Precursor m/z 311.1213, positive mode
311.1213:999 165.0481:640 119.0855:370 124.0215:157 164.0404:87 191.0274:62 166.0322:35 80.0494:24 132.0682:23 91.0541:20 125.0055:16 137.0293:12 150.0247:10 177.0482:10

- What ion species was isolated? [M+H]+
- Candidate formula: C18H18N2OS
- Fragment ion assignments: 191.0274 C9H7N2OS+, 165.0481 C8H9N2S+, 164.0404 C8H8N2S+, 119.0855 C9H11+
- Which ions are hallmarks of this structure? 91.0541 = benzyl/tropylium
- What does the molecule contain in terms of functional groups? amide; benzene ring; thiazole
- What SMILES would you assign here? Cc1ccc(CC(=O)Nc2ccc3sc(C)nc3c2)c(C)c1
- MS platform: Orbitrap ID-X
- Energy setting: merged NCE 20/45/60
